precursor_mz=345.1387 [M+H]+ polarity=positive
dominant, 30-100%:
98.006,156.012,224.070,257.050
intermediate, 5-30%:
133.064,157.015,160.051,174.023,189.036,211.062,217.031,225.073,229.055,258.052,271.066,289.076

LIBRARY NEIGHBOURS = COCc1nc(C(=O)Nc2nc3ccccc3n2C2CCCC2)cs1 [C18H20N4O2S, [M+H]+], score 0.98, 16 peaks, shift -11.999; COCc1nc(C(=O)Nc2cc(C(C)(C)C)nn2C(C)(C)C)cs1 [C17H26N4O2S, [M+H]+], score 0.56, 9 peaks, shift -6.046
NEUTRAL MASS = 344.1307
CANDIDATE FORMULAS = C17H20N4O2S (+2.1 ppm), C15H22FN2O4P (+3.8 ppm), C10H20F3N6O2P (-6.7 ppm), C11H20ClF3N6O (-7.3 ppm); 74 CHNOPSFCl formulas within 10 ppm
FORMULA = C17H20N4O2S
FRAGMENTS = 289.076 C13H13N4O2S+, 271.066 C13H11N4OS+, 257.050 C12H9N4OS+, 229.055 C11H9N4S+, 160.051 C8H6N3O+, 156.012 C6H6NO2S+, 98.006 C4H4NS+
SMILES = COCc1nc(C(=O)Nc2nc3ccccc3n2C(C)(C)C)cs1
INSTRUMENT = Bruker timsTOF Pro 2
COLLISION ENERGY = 40 eV
CCS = 182.3
